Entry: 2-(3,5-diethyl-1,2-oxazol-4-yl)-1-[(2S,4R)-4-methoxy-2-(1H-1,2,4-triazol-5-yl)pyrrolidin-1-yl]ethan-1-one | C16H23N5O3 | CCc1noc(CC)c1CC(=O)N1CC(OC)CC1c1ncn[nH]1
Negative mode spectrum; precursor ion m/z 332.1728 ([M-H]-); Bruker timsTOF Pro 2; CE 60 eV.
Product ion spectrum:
68.026 128
82.040 66
93.021 853
94.029 106
94.041 41
105.047 26
107.049 59
108.057 603
109.052 115
109.055 24
118.039 34
133.052 572
135.068 999
150.055 41
167.093 365
